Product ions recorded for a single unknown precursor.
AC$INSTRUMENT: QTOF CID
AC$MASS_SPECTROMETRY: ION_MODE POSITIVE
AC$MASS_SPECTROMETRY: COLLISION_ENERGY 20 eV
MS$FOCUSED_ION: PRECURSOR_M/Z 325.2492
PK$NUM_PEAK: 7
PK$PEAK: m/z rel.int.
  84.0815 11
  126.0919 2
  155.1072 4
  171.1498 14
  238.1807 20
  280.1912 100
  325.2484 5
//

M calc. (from [M+H]+): 325.2492 - 1.0073 = 324.2419 Da
10 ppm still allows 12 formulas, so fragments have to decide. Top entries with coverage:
C11H32N8OS -0.2 ppm, 99%
C18H32N2O3 +1.9 ppm, 100%
C12H33N6O2P +5.1 ppm, 96%
C11H29FN8O2 +6.7 ppm, 96%
Result: C18H32N2O3 (+1.9 ppm, RDBE 4). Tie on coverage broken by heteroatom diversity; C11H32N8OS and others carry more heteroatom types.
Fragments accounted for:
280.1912 C16H26NO3+, loss of dimethylamine or ethylamine (C2H7N)
238.1807 C14H24NO2+, loss of C4H9NO
171.1498 C9H19N2O+, loss of C9H14O2
155.1072 C9H15O2+, loss of C9H18N2O
84.0815 C5H10N+, loss of C13H23NO3; tetrahydropyridinium (piperidine type)
Parts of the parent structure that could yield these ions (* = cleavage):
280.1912 *C(=O)CC1CCCCN1C(=O)CC1CCOC(CC)C1
238.1807 *C1CCCCN1C(=O)CC1CCOC(CC)C1
171.1498 *N1CCCCC1CC(=O)NCC
155.1072 *C(=O)CC1CCOC(CC)C1
Our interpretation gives N-ethyl-2-{1-[2-(2-ethyloxan-4-yl)acetyl]piperidin-2-yl}acetamide (C18H32N2O3): CCNC(=O)CC1CCCCN1C(=O)CC1CCOC(CC)C1
